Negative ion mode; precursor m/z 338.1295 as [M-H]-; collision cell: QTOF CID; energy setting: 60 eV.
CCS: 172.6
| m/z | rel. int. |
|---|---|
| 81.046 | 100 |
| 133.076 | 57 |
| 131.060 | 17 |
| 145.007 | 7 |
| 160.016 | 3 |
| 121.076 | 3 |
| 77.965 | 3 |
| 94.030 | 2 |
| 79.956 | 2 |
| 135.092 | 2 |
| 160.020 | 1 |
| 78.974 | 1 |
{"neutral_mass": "339.1365", "fragments": "133.076 C8H9N2-, 131.060 C8H7N2-, 81.046 C4H5N2-", "formula": "C14H21N5O3S", "smiles": "COC1CC(c2nc(C)c(C)[nH]2)N(S(=O)(=O)c2cn(C)cn2)C1"}
